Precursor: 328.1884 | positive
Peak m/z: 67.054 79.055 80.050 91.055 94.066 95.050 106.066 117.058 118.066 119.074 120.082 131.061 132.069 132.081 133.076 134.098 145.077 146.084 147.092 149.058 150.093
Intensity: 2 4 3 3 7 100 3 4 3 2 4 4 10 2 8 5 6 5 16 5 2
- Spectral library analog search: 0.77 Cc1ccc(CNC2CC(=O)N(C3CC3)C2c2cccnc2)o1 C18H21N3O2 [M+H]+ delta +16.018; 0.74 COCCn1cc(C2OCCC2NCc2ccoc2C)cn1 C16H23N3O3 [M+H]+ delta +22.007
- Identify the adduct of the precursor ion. [M+H]+
- Possible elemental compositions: C16H21N7O (+1.1 ppm), C12H29N3O5S (-5.1 ppm), C9H26N7O4P (+8.4 ppm); 30 CHNOPSFCl formulas within 10 ppm
- Write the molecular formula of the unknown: C16H21N7O
- Structure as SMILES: CC1(CNC(=O)C2=CCCC2)CCN(c2ccc3nnnn3n2)C1
- Instrument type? Bruker timsTOF Pro 2
- Energy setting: 60 eV
- CCS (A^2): 180.8
